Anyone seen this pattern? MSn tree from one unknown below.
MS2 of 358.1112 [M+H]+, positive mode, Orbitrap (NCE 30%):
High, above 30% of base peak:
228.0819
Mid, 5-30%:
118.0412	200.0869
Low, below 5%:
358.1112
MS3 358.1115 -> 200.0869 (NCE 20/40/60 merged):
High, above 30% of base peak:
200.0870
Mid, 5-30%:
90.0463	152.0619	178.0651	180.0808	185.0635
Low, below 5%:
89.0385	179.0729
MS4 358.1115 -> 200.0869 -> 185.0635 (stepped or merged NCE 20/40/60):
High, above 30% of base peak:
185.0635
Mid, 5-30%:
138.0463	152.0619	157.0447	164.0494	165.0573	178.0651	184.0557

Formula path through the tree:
C19H18ClFN3O+ -(C6H7ClN2O)-> C13H11FN+ -(CH3)-> C12H8FN+
{"formula": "C19H17ClFN3O", "smiles": "Cc1nn(Cc2ccc(C(=O)Nc3ccccc3F)cc2)c(C)c1Cl"}
